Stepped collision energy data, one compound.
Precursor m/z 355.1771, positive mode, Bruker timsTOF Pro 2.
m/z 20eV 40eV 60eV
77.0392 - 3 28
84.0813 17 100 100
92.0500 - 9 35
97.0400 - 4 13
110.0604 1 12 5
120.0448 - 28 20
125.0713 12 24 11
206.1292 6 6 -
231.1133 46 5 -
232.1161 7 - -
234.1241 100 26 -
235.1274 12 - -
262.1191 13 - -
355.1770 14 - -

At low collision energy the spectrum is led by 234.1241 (C12H16N3O2+); at high energy, 84.0813 (C5H10N+) takes over.
Q: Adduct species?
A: [M+H]+
Q: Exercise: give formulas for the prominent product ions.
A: 262.1191 C13H16N3O3+, 234.1241 C12H16N3O2+, 231.1133 C13H15N2O2+, 125.0713 C6H9N2O+, 120.0448 C7H6NO+, 110.0604 C6H8NO+, 97.0400 C4H5N2O+, 92.0500 C6H6N+
Q: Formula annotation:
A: C19H22N4O3
Q: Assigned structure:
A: O=C(Nc1ccccc1)C(=O)N1CCCCC1c1nnc(C2CCC2)o1
